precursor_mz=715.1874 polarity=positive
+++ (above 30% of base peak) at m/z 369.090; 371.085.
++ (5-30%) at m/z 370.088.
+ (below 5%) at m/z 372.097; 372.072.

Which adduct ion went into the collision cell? [2M+Na]+. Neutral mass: 346.0997. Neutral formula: C17H16ClFN4O. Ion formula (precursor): C34H32Cl2F2N8NaO2+. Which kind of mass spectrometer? Bruker timsTOF Pro 2. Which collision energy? stepped 20/40/60 eV. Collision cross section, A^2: 238.1.
